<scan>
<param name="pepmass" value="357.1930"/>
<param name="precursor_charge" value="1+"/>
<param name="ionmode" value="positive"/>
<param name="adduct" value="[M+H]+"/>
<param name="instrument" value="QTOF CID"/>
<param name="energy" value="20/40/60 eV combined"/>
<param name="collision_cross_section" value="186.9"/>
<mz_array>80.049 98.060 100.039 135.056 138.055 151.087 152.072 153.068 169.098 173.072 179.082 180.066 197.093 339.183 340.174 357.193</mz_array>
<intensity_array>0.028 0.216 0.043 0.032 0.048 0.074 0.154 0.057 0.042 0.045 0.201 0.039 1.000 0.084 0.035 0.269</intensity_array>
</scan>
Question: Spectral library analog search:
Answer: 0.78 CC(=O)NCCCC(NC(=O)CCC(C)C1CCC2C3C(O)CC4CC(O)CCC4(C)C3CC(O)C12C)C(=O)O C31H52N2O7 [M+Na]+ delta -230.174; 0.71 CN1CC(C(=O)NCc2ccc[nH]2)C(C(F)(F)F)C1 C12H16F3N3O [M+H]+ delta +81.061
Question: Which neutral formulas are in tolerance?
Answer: C19H24N4O3 (+2.5 ppm), C9H22F6N8 (-4.0 ppm), C19H24F4N2 (-5.2 ppm), C16H34ClO4P (-7.3 ppm), C12H29FN6OS2 (+8.1 ppm); 48 CHNOPSFCl formulas within 10 ppm
Question: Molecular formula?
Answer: C19H24N4O3
Question: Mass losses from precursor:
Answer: H2O (water) to 339.183
Question: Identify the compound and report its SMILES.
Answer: CC(C)c1ccc(-c2noc(CCC(=O)NC3CCC(=O)NC3)n2)cc1
